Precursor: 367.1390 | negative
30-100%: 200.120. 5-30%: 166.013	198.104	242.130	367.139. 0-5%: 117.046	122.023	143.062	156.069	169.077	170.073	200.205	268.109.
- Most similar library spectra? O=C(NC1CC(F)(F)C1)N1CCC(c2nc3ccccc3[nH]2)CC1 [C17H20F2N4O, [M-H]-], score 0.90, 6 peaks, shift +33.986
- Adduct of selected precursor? [M-H]-
- What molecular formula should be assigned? C17H19F3N4O2
- Calculate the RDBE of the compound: 9
- Compound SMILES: C1CC(c2nc3ccccc3[nH]2)CCN1C(=O)CC(=O)NCC(F)(F)F
- Instrument: Bruker timsTOF Pro 2
- Energy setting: 20/40/60 eV combined
- Collision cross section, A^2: 185.4
